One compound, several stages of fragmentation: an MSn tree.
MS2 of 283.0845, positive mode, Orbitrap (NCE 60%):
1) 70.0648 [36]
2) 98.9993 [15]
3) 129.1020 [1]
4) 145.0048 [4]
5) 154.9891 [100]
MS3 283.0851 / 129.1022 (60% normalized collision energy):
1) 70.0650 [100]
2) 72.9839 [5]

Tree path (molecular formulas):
C13H16ClN2O3+, minus C7H3ClO2 gives C6H13N2O+
adduct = [M+H]+
formula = C13H15ClN2O3
smiles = CNC(=O)C1CCCN1C(=O)c1ccc(O)c(Cl)c1
